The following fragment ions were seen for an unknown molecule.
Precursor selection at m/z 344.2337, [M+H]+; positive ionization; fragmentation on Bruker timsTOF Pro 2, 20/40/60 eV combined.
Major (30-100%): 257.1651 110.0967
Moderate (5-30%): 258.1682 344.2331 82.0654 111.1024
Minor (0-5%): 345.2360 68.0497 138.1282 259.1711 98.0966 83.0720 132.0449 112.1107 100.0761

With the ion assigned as [M+H]+, the free molecule has mass 344.2337 - 1.0073 = 343.2264.
Formula: C20H29N3O2, +1.3 ppm, RDBE 8 (one of 21 candidates at 10 ppm).
Key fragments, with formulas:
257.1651 C16H21N2O+, loss of morpholine (C4H9NO)
110.0967 C7H12N+, loss of C13H18N2O2
82.0654 C5H8N+, loss of C15H22N2O2
Suggested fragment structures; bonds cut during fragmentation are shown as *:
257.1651 *CC1CCN(CCCOc2ccc(C#N)cc2)CC1
82.0654 *C1CCN(*)CC1
The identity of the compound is N#Cc1ccc(OCCCN2CCC(CN3CCOCC3)CC2)cc1, formula C20H29N3O2.
